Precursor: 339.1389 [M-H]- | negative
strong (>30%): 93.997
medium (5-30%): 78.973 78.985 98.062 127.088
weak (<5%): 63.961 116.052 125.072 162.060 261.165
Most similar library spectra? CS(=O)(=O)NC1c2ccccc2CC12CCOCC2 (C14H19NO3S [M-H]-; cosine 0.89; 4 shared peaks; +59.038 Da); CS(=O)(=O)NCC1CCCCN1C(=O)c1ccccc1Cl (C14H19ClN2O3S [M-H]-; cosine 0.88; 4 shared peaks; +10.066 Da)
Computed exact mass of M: 340.1457
Candidate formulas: C16H24N2O4S (+1.5 ppm), C20H16N6 (+7.4 ppm), C12H20N8O2S (+9.4 ppm); 59 CHNOPSFCl formulas within 10 ppm
What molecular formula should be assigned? C16H24N2O4S
Assign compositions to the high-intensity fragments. 127.088 C6H11N2O-, 116.052 C8H6N-, 98.062 C5H8NO-, 93.997 CH4NO2S-, 78.985 CH3O2S-, 78.973 HNO2S-
Proper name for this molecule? 1-methanesulfonyl-N-{[2-(methoxymethyl)phenyl]methyl}piperidine-4-carboxamide
Structure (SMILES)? COCc1ccccc1CNC(=O)C1CCN(S(C)(=O)=O)CC1
MS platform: Bruker timsTOF Pro 2
Which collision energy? 40 eV
CCS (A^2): 178.6
